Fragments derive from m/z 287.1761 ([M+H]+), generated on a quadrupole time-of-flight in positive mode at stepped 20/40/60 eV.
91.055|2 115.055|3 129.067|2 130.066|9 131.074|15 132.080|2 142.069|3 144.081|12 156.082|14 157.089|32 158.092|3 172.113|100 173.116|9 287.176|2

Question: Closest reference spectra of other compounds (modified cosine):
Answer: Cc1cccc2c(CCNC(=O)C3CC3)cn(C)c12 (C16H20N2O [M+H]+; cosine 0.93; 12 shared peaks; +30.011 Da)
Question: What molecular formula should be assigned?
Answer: C17H22N2O2
Question: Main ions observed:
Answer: 172.113 C12H14N+, 157.089 C11H11N+, 156.082 C11H10N+, 144.081 C10H10N+, 131.074 C9H9N+, 130.066 C9H8N+
Question: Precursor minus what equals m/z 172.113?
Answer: C5H9NO2
Question: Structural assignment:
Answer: Cn1cc(CC(C)NC(=O)C2CCOC2)c2ccccc21
